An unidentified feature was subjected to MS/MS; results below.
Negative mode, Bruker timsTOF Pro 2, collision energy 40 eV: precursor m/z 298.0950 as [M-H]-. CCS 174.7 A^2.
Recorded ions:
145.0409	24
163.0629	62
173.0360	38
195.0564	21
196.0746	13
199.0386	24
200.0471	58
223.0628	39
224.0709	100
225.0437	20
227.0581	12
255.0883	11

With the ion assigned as [M-H]-, the free molecule has mass 298.0950 + 1.0073 = 299.1023.
Exam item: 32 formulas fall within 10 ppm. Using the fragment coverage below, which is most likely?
C14H13N5O3 +1.5 ppm, 100%
C11H14FN5O4 -2.4 ppm, 94%
C12H18N3O4P -4.1 ppm, 89%
C9H14ClN9O +4.3 ppm, 97%
C12H12F3N5O +9.6 ppm, 81%
C14H13N5O3 accounts for the largest share of fragment intensity and is selected (+1.5 ppm, RDBE 11).
Peak-by-peak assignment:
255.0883 C13H11N4O2-, loss of CHNO
223.0628 C12H7N4O-, loss of C2H5NO2
163.0629 C7H7N4O-, loss of C7H5NO2
145.0409 C8H5N2O-, loss of C6H7N3O2
Fragment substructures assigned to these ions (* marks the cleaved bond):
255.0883 *Cc1ncc(-c2noc(-c3cccc(O)c3)n2)c(*)n1
145.0409 *c1cccc(-c2nc(*)no2)c1
It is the C14H13N5O3 compound drawn as COCc1ncc(-c2noc(-c3cccc(O)c3)n2)c(N)n1.
